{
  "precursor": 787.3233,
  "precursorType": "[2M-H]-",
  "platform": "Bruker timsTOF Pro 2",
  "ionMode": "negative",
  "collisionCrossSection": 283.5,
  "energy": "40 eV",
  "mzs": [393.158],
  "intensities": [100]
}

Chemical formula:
C21H22N4O4
What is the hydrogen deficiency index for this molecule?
13
